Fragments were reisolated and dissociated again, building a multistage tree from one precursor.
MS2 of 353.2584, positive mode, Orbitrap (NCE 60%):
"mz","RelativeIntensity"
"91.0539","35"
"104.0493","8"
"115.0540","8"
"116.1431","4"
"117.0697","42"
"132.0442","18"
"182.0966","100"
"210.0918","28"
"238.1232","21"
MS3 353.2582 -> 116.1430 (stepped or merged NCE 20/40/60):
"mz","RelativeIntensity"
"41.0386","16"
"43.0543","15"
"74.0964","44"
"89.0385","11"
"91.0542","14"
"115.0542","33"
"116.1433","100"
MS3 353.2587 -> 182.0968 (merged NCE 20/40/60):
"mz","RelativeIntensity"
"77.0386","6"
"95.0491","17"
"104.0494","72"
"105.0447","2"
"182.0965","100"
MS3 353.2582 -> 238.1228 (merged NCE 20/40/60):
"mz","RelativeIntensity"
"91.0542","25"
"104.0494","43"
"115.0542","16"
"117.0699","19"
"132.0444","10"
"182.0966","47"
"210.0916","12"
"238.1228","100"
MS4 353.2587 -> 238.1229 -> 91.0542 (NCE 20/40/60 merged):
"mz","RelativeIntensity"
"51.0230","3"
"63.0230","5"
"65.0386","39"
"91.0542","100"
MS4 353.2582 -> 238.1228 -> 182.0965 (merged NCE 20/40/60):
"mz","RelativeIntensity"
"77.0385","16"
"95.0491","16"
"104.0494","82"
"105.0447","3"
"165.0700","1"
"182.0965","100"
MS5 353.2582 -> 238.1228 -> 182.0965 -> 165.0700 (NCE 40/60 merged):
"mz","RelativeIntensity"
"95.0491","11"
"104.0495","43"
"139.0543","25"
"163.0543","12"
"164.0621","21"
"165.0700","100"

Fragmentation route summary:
C23H33N2O+ -(C16H15NO)-> C7H18N+
C23H33N2O+ -(C10H21NO)-> C13H12N+
C23H33N2O+ -(C7H17N)-> C16H16NO+ -(C3H4O)-> C13H12N+ -(H3N)-> C13H9+
{"adduct": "[M]+", "formula": "C23H33N2O+", "class": "Benzenoids > Benzene and substituted derivatives > Diphenylmethanes", "name": "isopropamide", "smiles": "c1ccccc1C(CC[N+](C)(C(C)C)C(C)C)(C(N)=O)c1ccccc1"}
